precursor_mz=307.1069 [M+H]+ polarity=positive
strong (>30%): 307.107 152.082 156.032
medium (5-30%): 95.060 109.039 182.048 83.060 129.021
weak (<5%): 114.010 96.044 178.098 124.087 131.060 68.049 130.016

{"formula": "C13H15ClN6O", "fragments": "156.032 C6H7ClN3+, 152.082 C7H10N3O+, 109.039 C5H5N2O+", "groups": "methoxy, piperazine, pyrimidine, aryl chloride", "smiles": "COc1ccnc(N2CCN(c3ncc(Cl)cn3)CC2)n1", "instrument": "Orbitrap ID-X", "collision_energy": "merged NCE 20/45/60"}
